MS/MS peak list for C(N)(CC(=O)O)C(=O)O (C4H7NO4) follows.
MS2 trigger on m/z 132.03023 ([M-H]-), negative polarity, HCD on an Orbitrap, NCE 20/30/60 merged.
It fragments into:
high (>30%): 88.03988,132.02965 | mid (5-30%): 115.00318,71.01337,114.01919 | low (<5%): 72.00862
